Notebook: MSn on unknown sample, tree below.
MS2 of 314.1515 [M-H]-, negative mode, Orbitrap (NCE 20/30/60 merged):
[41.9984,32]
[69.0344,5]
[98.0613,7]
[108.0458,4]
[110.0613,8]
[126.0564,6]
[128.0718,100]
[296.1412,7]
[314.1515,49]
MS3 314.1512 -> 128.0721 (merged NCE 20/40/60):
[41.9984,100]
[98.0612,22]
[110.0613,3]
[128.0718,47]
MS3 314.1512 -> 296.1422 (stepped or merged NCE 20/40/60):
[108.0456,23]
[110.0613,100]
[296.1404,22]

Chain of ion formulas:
C17H20N3O3- -(C11H10N2O)-> C6H10NO2-
C17H20N3O3- -(H2O)-> C17H18N3O2-
FORMULA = C17H21N3O3
SMILES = COc1ccc2ccc(NCC3(C(N)=O)CCOCC3)nc2c1
